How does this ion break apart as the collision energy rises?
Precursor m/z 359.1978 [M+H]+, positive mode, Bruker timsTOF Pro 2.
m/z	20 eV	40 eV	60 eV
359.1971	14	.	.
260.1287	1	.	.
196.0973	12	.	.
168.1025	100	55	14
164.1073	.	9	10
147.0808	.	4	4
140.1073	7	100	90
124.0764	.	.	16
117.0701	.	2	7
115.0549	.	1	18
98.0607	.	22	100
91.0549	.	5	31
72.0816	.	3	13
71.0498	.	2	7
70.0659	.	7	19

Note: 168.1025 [C9H14NO2+] is the top peak at low CE, replaced by 98.0607 [C5H8NO+] once the energy is high.
Question: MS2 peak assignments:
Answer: 196.0973 C10H14NO3+, 168.1025 C9H14NO2+, 140.1073 C8H14NO+, 124.0764 C7H10NO+, 115.0549 C9H7+, 98.0607 C5H8NO+, 91.0549 C7H7+, 72.0816 C4H10N+
Question: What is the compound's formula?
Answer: C20H26N2O4
Question: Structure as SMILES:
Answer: COc1cccc(C2(NC(=O)C3CCC(C(=O)N4CCCC4)O3)CC2)c1
Question: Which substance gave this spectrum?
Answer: rac-(2R,5S)-N-[1-(3-methoxyphenyl)cyclopropyl]-5-(pyrrolidine-1-carbonyl)oxolane-2-carboxamide
